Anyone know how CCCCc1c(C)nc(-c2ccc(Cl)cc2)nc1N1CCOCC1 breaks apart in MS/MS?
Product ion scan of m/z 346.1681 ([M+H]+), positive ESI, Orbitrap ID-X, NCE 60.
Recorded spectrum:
116.0492 (rel. 44)
126.0911 (rel. 100)
146.0711 (rel. 32) <C8H8N3+>
168.1382 (rel. 21)
183.0917 (rel. 20) <C12H11N2+>
196.0868 (rel. 40) <C12H10N3+>
198.1024 (rel. 37) <C12H12N3+>
213.1136 (rel. 29)
218.0606 (rel. 25)
258.0793 (rel. 90) <C14H13ClN3+>
272.0952 (rel. 59) <C15H15ClN3+>
346.1679 (rel. 89) <C19H25ClN3O+>
